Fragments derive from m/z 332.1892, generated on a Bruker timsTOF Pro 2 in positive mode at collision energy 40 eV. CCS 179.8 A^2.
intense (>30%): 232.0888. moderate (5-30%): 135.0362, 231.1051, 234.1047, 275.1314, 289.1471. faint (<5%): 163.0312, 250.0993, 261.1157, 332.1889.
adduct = [M+H]+
precursor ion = C17H23FN5O+
formula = C17H22FN5O
rdbe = 9
smiles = c1cccc(-n2nc(C(=O)N3CCCNCC3)nc2C(C)C)c1F
